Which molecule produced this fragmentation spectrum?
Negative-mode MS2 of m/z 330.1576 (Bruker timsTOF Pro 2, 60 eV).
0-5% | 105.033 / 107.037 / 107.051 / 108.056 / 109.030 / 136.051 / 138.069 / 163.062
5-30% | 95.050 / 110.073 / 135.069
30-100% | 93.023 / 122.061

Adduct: [M-H]-
Neutral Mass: 331.1644
Precursor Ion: C16H20N5O3-
Fragments: 135.069 C6H7N4-, 122.061 C7H8NO-, 110.073 C5H8N3-
Formula: C16H21N5O3
Rdbe: 9
Groups: amide, pyridine, morpholine
Smiles: c1(CC)n[nH]c(C2CN(C(=O)c3ccnc(OCC)c3)CCO2)n1
